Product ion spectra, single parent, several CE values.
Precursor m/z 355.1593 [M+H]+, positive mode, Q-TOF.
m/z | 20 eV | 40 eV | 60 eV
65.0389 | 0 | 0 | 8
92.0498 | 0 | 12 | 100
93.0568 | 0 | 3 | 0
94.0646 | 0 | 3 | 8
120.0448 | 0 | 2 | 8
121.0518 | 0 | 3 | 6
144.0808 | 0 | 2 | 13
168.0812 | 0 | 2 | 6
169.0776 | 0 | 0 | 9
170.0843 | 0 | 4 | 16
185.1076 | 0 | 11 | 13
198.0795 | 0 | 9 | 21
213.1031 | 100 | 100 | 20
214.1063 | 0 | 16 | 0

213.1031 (C13H13N2O+) rules the low-energy spectrum, and 92.0498 (C6H6N+) rules the high-energy one.
Fragments: 213.1031 C13H13N2O+, 198.0795 C12H10N2O+, 185.1076 C12H13N2+, 170.0843 C11H10N2+, 92.0498 C6H6N+
Formula: C19H22N4OS
Smiles: Cc1nc(CNC(=O)c2cc(C)n(Cc3ccccn3)c2C)sc1C
